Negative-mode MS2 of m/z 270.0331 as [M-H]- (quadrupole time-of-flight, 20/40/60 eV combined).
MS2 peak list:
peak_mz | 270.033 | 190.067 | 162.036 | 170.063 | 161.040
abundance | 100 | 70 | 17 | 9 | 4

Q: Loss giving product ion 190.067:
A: CHClO2
Q: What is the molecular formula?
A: C12H11ClFNO3
Q: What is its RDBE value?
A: 7
Q: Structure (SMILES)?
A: O=C(O)C1CCCN1C(=O)c1ccc(F)cc1Cl
